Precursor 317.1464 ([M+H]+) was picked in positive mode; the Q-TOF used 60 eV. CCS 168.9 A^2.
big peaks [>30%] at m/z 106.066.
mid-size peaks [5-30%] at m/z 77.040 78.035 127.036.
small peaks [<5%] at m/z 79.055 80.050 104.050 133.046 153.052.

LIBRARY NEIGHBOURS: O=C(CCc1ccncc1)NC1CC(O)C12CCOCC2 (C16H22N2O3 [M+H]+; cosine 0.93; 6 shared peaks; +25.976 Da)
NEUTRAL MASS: 316.1387
CANDIDATE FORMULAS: C18H18F2N2O (+1.3 ppm), C10H25N2O7P (-2.6 ppm), C16H23F2O2P (-4.0 ppm), C14H24ClF3O2 (-8.1 ppm), C11H23F2N2O4P (+8.8 ppm); 41 CHNOPSFCl formulas within 10 ppm
FORMULA: C18H18F2N2O
SMILES: O=C(NCCc1ccncc1)C1(c2c(F)cccc2F)CCC1
NAME: 1-(2,6-difluorophenyl)-N-[2-(pyridin-4-yl)ethyl]cyclobutane-1-carboxamide
